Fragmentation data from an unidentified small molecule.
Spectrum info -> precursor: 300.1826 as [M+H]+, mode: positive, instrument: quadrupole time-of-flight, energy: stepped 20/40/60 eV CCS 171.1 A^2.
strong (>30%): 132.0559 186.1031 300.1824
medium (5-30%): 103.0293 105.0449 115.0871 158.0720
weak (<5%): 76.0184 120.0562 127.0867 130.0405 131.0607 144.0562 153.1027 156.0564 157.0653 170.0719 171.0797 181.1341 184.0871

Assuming [M+H]+, subtracting the adduct gives 300.1826 - 1.0073 = 299.1753 Da for the neutral.
Candidates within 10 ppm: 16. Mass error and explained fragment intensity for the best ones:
C13H22FN5O2 -1.4 ppm, 8%
C16H21N5O +2.4 ppm, 100%
C8H25N7O3S +4.6 ppm, 43%
Fragment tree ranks C16H21N5O first (+2.4 ppm, RDBE 9).
Fragment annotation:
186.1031 C11H12N3+, loss of C5H10N2O
158.0720 C9H8N3+, loss of C7H14N2O
132.0559 C7H6N3+, loss of C9H16N2O
115.0871 C5H11N2O+, loss of C11H11N3
105.0449 C6H5N2+, loss of C10H17N3O
103.0293 C6H3N2+, loss of C10H19N3O
For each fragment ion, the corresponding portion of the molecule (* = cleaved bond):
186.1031 *C1CCN(c2ccc(C#N)cn2)CC1
115.0871 *N1CCN(CC)C1=O
105.0449 *c1ccc(C#N)cn1
103.0293 *c1ccc(C#N)cn1
Identified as CCN1CCN(C2CCN(c3ccc(C#N)cn3)CC2)C1=O (molecular formula C16H21N5O).
